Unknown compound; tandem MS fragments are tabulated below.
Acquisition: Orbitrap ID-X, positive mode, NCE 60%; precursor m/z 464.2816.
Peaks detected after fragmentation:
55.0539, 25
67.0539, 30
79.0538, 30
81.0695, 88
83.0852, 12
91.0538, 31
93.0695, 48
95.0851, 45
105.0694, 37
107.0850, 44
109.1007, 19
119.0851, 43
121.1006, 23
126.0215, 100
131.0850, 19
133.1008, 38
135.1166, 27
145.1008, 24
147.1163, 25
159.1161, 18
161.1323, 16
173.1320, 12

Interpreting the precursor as [M+H-2H2O]+ gives M = 464.2816 + 35.0139, i.e. 499.2955 Da.
Accurate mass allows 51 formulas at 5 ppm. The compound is C26H45NO6S (-2.6 ppm, 5 rings plus double bonds).
MS2 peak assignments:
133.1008 C10H13+, loss of C16H29NO4S
126.0215 C2H8NO3S+, loss of C24H34O
119.0851 C9H11+, loss of C17H31NO4S
107.0850 C8H11+, loss of C18H31NO4S
105.0694 C8H9+, loss of C18H33NO4S
95.0851 C7H11+, loss of C19H31NO4S
93.0695 C7H9+, loss of C19H33NO4S
91.0538 C7H7+, loss of C19H35NO4S
81.0695 C6H9+, loss of C20H33NO4S
It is Taurodeoxycholic acid, C26H45NO6S; SMILES string CC(CCC(=O)NCCS(=O)(=O)O)C1CCC2C3CCC4CC(O)CCC4(C)C3CC(O)C12C.
Some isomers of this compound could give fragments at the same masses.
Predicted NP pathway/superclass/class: Terpenoids / Steroids / Cholane steroids
